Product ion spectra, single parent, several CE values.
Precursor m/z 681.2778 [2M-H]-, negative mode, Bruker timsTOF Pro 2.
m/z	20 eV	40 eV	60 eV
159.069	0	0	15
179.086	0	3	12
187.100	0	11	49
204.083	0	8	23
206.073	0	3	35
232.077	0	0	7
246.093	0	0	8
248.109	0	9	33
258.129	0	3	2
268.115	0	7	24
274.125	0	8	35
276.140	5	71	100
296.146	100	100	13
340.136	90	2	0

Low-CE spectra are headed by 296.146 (C19H19FNO-); high-CE spectra are headed by 276.140 (C19H18NO-).
FRAGMENTS: 340.136 C20H19FNO3-; 296.146 C19H19FNO-; 276.140 C19H18NO-; 274.125 C16H17FNO2-; 204.083 C12H11FNO-; 159.069 C10H9NO-
FORMULA: C20H20FNO3
SMILES: O=C(O)Cc1cccc(C(=O)N(Cc2ccccc2F)C2CCC2)c1
